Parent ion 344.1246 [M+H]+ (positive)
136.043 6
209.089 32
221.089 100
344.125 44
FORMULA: C15H19F2N3O2S
FRAGMENTS: 221.089 C12H11F2N2+, 209.089 C11H11F2N2+, 136.043 C4H10NO2S+
SMILES: Cc1nn(-c2ccc(F)cc2F)c(C)c1CNCCS(C)(=O)=O
INSTRUMENT: Bruker timsTOF Pro 2
COLLISION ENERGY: 20 eV
CCS: 170.4
